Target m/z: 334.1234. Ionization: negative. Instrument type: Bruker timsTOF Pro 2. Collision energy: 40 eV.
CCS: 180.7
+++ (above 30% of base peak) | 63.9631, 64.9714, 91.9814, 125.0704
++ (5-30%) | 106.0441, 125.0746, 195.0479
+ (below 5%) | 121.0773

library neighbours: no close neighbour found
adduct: [M-H]-
neutral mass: 335.1304
formula: C16H21N3O3S
fragments: 91.9814 CH2NO2S-; 64.9714 HO2S-; 63.9631 O2S-
smiles: COc1cccc(CS(=O)(=O)NCC2CCn3ccnc3C2)c1
